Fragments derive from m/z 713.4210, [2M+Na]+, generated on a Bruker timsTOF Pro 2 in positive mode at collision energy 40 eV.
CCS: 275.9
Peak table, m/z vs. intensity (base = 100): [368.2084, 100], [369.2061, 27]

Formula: C18H27N5O2
